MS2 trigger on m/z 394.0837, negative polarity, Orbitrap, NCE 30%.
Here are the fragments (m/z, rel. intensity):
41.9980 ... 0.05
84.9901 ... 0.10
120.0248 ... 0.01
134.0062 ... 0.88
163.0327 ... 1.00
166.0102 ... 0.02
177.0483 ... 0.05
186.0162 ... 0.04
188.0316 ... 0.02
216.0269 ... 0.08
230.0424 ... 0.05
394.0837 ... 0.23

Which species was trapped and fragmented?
[M-H]-
Assign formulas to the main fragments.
84.9901 CF3O-, 41.9980 CNO-
The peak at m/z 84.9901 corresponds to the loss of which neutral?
C17H15N3OS
Formula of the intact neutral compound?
C18H16F3N3O2S
Rings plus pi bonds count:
11
Propose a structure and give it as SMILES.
CN(CC(=O)NCc1ccc(OC(F)(F)F)cc1)c1nc2ccccc2s1
